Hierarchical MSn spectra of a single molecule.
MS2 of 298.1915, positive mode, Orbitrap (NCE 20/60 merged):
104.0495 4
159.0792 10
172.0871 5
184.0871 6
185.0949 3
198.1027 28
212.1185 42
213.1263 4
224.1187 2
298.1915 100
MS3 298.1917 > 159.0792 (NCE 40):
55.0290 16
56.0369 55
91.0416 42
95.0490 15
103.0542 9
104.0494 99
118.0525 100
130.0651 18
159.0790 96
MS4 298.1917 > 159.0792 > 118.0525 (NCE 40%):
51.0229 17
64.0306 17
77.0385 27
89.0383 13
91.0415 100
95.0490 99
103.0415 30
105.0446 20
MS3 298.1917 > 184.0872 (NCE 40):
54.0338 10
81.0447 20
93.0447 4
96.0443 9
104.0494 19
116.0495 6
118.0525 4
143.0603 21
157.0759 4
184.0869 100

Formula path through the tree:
C18H24N3O+ -(C9H15O)-> C9H9N3+ -(C2H3N)-> C7H6N2+
C18H24N3O+ -(C7H14O)-> C11H10N3+
{"adduct": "[M+H]+", "formula": "C18H23N3O", "smiles": "c1ccc(-c2nnc3n2CCCCC3C2CCOCC2)cc1"}
